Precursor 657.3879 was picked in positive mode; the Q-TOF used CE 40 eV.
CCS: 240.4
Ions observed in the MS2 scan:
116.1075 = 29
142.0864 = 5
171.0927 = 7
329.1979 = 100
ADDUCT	[2M+H]+
NEUTRAL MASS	328.1899
FORMULA	C18H24N4O2
SMILES	CC1CN(C(=O)NCc2cccc(-c3cnn(C)c3)c2)CC1CO
